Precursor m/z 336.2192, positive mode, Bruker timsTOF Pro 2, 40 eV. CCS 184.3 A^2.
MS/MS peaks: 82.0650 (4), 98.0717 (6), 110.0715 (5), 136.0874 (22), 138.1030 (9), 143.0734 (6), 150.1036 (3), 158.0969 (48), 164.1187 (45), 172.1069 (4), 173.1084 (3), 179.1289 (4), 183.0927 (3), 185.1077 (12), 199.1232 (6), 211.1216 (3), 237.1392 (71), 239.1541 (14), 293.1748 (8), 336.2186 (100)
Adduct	[M+H]+
Formula	C20H25N5
Smiles	CCn1cnnc1C1CCN(c2c(C)c(C)nc3ccccc23)CC1
